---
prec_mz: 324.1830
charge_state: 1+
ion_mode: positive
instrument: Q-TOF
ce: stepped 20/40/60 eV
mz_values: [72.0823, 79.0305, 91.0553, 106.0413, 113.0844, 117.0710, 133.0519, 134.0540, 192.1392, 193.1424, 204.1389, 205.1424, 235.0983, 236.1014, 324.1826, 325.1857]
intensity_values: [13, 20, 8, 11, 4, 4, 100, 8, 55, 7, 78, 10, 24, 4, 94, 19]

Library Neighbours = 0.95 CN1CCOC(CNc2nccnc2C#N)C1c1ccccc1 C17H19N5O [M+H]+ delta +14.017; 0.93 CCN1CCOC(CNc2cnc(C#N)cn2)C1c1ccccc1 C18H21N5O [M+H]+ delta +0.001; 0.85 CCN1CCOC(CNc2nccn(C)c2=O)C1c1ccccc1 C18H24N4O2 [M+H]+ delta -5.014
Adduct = [M+H]+
Neutral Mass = 323.1746
Formula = C18H21N5O
Diagnostic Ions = 91.0553 = benzyl/tropylium
Groups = tertiary amine; nitrile; benzene ring; morpholine
Smiles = CCN1CCOC(CNc2nccnc2C#N)C1c1ccccc1
